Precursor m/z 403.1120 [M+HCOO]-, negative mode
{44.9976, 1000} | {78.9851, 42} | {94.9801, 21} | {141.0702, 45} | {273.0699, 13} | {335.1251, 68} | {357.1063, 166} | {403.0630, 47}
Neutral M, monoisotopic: 358.1140
Which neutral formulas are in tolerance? C22H18N2OS (-0.5 ppm), C17H21F2O4P (-2.1 ppm), C13H27ClN2O3S2 (-3.8 ppm), C11H20F2N4O5S (+4.3 ppm); 51 CHNOPSFCl formulas within 5 ppm
Elemental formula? C22H18N2OS
List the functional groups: amide; benzene ring; pyridine; thiophene
Propose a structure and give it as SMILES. c1cscc1-c1cncc(CNC(=O)Cc2cccc3ccccc23)c1
Which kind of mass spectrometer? Orbitrap ID-X
CE: NCE 15
